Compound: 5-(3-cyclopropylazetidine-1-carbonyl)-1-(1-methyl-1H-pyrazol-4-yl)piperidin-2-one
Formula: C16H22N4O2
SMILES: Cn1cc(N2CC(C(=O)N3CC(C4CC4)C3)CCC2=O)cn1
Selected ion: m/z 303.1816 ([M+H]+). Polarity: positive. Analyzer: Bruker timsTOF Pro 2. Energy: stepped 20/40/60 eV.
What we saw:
79.054 4 C6H7+
81.070 5 C6H9+
83.060 3 C4H7N2+
98.061 4 C5H8NO+
98.097 7 C6H12N+
110.072 97 C5H8N3+
126.056 4 C6H8NO2+
152.108 27 C9H14NO+
166.123 3 C10H16NO+
194.118 53 C11H16NO2+
206.093 2 C10H12N3O2+
303.182 100 C16H23N4O2+
CCS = 177.7
